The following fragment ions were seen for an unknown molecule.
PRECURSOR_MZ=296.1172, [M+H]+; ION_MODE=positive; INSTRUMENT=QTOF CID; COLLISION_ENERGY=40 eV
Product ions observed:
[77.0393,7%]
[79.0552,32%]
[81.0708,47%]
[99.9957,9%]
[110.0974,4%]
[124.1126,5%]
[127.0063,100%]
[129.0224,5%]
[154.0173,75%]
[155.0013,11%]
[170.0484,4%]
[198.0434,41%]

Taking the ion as [M+H]+, the neutral mass is 296.1172 - 1.0073 = 295.1099 Da.
Mass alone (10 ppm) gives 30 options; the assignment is C14H18ClN3O2, error +4.0 ppm, RDBE 7.
Breaking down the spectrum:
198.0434 C8H9ClN3O+, loss of C6H10O
155.0013 C6H4ClN2O+, loss of C8H15NO
154.0173 C6H5ClN3+, loss of C8H14O2
127.0063 C5H4ClN2+, loss of C9H15NO2
81.0708 C6H9+, loss of C8H10ClN3O2
79.0552 C6H7+, loss of C8H12ClN3O2
77.0393 C6H5+, loss of C8H14ClN3O2
These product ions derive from Cc1ncc(Cl)c(C(=O)N2CCOC3(CCCC3)C2)n1, molecular formula C14H18ClN3O2.
